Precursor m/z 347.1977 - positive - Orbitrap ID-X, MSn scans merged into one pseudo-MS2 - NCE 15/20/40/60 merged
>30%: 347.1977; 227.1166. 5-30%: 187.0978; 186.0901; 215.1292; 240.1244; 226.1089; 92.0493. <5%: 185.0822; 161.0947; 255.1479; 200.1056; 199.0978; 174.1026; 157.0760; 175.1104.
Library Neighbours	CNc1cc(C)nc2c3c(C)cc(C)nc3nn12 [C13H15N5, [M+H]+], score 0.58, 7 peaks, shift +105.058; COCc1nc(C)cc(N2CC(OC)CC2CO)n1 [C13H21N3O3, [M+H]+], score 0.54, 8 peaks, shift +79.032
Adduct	[M+H]+
Formula	C20H22N6
Fragments	240.1244 C13H14N5+; 227.1166 C12H13N5+; 226.1089 C12H12N5+
Groups	pyridine; pyrazole; pyrimidine
Smiles	CCCc1cc(NCc2cccnc2)n2nc3nc(C)cc(C)c3c2n1
